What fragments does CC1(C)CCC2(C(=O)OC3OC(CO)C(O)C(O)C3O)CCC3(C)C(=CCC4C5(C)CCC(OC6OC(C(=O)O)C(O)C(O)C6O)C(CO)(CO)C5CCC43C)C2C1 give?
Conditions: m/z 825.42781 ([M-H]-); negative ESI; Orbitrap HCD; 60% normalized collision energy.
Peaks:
Dominant (over 30%): 71.01348, 75.00846, 85.02914, 113.02415
Intermediate (5 to 30%): 59.01351, 72.99266, 87.00840, 99.00846
